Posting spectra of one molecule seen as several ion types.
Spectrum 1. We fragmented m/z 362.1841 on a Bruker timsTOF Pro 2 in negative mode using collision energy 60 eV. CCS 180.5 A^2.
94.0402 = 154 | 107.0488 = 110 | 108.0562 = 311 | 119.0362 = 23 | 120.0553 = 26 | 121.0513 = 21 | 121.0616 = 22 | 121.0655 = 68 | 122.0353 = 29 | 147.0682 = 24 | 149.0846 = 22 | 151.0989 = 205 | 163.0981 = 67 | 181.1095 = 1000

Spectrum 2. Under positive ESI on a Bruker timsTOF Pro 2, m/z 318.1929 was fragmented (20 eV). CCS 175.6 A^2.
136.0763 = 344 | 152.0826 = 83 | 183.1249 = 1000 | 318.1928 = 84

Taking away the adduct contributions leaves 317.1859 from 362.1841 as [M+HCOO]-; 317.1856 from 318.1929 as [M+H]+.
Question: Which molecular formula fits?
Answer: C16H23N5O2
Question: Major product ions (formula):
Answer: from the [M+HCOO]- precursor, 181.1095 C8H13N4O-; 151.0989 C7H11N4-; 108.0562 C5H6N3-; 107.0488 C7H7O-; 94.0402 C4H4N3-
Question: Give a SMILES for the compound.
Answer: CCCc1[nH]ccc1C(=O)N(C)CC1OCCC1c1ncn[nH]1
